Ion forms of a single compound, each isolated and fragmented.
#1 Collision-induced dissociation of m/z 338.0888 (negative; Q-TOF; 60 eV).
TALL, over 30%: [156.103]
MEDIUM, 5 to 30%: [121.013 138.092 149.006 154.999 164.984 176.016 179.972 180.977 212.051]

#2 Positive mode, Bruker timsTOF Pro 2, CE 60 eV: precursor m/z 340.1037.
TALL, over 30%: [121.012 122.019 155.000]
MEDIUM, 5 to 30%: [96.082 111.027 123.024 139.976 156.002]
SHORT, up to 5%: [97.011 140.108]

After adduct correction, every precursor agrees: 339.0961 from 338.0888 as [M-H]-, 339.0964 from 340.1037 as [M+H]+.
Question: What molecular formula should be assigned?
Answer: C16H21NO3S2
Question: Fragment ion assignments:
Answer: from the [M+H]+ precursor, 155.000 C7H7S2+; 122.019 C7H6S+; 121.012 C7H5S+; 111.027 C6H7S+; 96.082 C6H10N+
Question: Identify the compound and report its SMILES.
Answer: O=C(O)CCC1CCCN(C(=O)C2SCCc3sccc32)C1
